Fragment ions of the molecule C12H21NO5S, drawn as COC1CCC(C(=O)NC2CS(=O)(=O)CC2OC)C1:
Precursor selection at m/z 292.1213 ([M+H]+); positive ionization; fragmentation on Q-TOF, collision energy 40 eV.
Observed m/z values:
65.0371 3
67.0541 100
85.0641 2
95.0503 28
97.0329 6
123.0424 2
123.0643 4
125.0245 3
166.0555 24
168.0468 3
168.1376 2
Collision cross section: 164.2
